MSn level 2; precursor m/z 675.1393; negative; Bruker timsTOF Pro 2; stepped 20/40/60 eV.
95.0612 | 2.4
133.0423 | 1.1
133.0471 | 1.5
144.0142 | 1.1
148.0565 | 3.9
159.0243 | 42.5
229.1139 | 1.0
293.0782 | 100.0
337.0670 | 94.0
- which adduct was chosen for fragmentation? [2M-H]-
- MolecularFormula: C15H15FN2O4S
- Structural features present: carboxylic acid, sulfonamide, benzene ring, aryl fluoride
- Structure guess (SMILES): Cn1cc(S(=O)(=O)NC2CCc3cc(F)ccc32)cc1C(=O)O
